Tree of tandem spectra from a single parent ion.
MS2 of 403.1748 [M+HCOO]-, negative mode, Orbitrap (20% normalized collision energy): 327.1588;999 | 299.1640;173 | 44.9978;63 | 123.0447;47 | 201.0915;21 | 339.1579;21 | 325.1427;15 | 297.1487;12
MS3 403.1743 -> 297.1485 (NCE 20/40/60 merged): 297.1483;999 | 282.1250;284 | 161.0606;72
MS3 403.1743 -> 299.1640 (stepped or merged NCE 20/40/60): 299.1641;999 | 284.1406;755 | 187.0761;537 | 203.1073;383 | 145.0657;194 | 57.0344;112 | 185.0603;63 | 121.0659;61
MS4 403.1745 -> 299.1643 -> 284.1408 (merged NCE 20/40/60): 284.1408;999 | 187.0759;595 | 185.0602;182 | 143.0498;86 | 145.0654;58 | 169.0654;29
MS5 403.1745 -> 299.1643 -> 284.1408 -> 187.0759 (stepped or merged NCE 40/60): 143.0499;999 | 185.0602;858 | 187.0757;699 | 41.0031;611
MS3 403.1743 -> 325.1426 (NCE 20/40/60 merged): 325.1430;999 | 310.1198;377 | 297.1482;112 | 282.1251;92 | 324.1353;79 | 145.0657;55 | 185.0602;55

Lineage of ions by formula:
C22H27O7- -(C3H6O4)-> C19H21O3-
C22H27O7- -(C3H4O4)-> C19H23O3- -(CH3)-> C18H20O3- -(C6H9O)-> C12H11O2-
C22H27O7- -(C2H6O3)-> C20H21O4-
formula	C21H26O5
class	Hydroxysteroids
smiles	CC12C=CC(=O)C=C1CCC1C2C(=O)CC2(C)C1CCC2(O)C(=O)CO
name	prednisone
